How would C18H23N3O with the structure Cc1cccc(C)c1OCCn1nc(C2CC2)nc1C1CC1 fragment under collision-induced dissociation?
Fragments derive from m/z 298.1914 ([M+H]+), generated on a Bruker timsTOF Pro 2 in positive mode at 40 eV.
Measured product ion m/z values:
 m/z (Th)   rel_int
===================
   68.050         4
  105.070         7
  122.072         5
  134.072         4
  148.087        11
  149.095         5
  150.103        15
  162.103       100
  176.119        33
CCS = 174.4
